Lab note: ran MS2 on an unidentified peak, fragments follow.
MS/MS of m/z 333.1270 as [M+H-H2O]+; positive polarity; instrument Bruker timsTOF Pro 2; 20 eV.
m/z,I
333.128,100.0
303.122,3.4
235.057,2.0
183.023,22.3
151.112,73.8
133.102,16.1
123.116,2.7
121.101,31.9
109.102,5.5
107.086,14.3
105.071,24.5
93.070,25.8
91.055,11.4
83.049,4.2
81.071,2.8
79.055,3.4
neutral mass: 350.1300
fragments: 183.023 C7H7N2O2S+, 151.112 C10H15O+, 133.102 C10H13+, 121.101 C9H13+, 107.086 C8H11+, 105.071 C8H9+, 93.070 C7H9+, 91.055 C7H7+
formula: C17H22N2O4S
groups: alcohol; nitrile; sulfonamide; benzene ring; pyrrolidine
smiles: CC1(O)CCOCC1C1CCCN1S(=O)(=O)c1ccccc1C#N
name: 2-{[2-(4-hydroxy-4-methyloxan-3-yl)pyrrolidin-1-yl]sulfonyl}benzonitrile
